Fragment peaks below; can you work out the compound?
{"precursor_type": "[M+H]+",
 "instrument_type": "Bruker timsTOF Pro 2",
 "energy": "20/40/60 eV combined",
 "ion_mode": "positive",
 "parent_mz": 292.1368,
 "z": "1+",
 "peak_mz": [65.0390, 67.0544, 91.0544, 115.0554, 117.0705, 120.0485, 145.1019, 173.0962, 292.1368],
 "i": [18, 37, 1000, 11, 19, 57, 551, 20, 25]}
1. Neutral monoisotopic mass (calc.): 291.1293
2. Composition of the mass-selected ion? C16H22NO2S+
3. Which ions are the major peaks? 145.1019 C11H13+, 120.0485 C4H10NOS+, 91.0544 C7H7+, 67.0544 C5H7+
4. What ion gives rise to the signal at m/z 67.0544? C5H7+
5. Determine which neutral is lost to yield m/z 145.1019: C5H9NO2S
6. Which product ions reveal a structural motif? 91.0544 = benzyl/tropylium
7. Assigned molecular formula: C16H21NO2S
8. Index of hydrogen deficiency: 7
9. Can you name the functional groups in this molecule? amide; benzene ring
10. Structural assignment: c1cccc(CC2(C(=O)N3CCS(=O)CC3)CCC2)c1
